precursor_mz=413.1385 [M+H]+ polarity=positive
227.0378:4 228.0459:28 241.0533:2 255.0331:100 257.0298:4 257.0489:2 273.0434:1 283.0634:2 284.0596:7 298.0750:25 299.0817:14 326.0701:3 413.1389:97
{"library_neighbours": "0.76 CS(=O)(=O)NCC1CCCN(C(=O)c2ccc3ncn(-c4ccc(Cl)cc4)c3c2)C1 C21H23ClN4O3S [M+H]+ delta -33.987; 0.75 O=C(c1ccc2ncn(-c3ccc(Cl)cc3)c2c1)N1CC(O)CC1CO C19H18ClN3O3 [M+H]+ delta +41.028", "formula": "C21H21ClN4O3", "precursor_ion": "C21H22ClN4O3+", "fragments": "298.0750 C16H13ClN3O+; 284.0596 C15H11ClN3O+; 255.0331 C14H8ClN2O+; 227.0378 C13H8ClN2+", "rdbe": "13", "smiles": "CN(CC(=O)N1CCOCC1)C(=O)c1ccc2ncn(-c3ccc(Cl)cc3)c2c1", "instrument": "Bruker timsTOF Pro 2", "collision_energy": "40 eV", "ccs": "205.3"}
